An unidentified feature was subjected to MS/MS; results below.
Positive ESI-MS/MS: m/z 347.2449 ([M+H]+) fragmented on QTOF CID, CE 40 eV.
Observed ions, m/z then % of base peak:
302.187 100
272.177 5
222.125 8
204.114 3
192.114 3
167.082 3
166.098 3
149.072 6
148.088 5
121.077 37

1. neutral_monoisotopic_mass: 346.2369
2. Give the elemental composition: C19H30N4O2
3. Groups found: amide; tertiary amine; aniline nitrogen; pyridine; morpholine
4. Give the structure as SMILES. CN(C)CC1COC2(CCCC2)CN1C(=O)c1cc(N(C)C)ccn1
